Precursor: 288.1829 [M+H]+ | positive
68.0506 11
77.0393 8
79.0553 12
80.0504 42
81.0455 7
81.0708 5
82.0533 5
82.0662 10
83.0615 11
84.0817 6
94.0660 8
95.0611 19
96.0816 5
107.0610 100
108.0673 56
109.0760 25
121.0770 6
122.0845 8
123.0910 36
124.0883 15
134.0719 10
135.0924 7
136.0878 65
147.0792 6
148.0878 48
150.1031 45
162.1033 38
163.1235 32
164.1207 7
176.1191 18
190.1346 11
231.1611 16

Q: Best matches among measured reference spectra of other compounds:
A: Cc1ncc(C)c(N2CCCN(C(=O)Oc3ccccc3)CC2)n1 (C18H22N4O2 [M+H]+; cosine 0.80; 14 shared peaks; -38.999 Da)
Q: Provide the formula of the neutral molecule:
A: C15H21N5O
Q: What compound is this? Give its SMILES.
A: Cc1ncc(C)c(N2CCCC(Cc3noc(C)n3)C2)n1
Q: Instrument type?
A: Bruker timsTOF Pro 2
Q: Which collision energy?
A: 60 eV
Q: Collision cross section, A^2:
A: 168.0
